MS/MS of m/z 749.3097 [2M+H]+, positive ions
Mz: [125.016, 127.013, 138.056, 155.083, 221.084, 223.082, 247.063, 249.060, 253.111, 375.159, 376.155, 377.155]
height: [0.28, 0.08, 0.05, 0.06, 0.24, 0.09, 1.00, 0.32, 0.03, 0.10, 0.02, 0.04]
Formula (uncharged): C19H23ClN4O2. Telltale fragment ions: 125.016 = chlorobenzyl. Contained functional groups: amide; benzene ring; pyrazole; aryl chloride. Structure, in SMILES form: Cc1nn(Cc2ccc(Cl)cc2)c(C)c1C(=O)NC1CCC(C(N)=O)C1. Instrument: Bruker timsTOF Pro 2. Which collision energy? 60 eV. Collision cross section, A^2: 270.2.
